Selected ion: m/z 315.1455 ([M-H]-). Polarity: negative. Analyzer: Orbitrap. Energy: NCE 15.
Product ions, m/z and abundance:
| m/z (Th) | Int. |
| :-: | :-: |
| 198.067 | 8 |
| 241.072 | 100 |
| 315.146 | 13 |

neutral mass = 316.1535
formula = C16H20N4O3
smiles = C1(=O)Nc2ccc(C#N)cc2NC(C)C1NC(=O)OC(C)(C)C
